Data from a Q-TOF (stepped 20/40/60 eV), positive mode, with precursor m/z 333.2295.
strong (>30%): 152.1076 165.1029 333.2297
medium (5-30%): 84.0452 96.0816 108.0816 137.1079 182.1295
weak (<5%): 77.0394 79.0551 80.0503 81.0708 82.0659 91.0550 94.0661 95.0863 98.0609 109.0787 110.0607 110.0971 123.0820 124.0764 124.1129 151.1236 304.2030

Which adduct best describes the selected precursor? [M+H]+
Monoisotopic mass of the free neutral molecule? 332.2212
Ion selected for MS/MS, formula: C18H29N4O2+
If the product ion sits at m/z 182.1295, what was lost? C9H13NO
Molecular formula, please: C18H28N4O2
How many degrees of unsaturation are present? 7
Functional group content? amide, secondary amine, piperidine
What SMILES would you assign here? CCc1n[nH]c(=O)c(CNC(=O)C2CC2C2CCNCC2)c1CC
